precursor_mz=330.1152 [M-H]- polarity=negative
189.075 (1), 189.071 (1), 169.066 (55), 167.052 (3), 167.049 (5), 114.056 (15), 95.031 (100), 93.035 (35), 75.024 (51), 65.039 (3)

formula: C18H18FNO4
precursor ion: C18H17FNO4-
smiles: O=C(O)C1CCN(C(=O)CCc2ccc(-c3ccccc3F)o2)C1
instrument: Bruker timsTOF Pro 2
collision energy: 60 eV
ccs: 180.5
